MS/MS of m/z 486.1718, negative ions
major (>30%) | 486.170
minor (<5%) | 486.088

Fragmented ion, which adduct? [M-H]-. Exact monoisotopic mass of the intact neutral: 487.1790. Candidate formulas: C25H25N7O2S (+0.1 ppm), C32H25NO4 (+1.5 ppm), C17H29F4N7OS2 (-4.2 ppm), C19H30ClN7O4S (+4.6 ppm); 140 CHNOPSFCl formulas within 5 ppm. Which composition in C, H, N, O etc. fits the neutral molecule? C25H25N7O2S. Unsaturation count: 17. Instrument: Orbitrap ID-X. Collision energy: 20% (normalized).
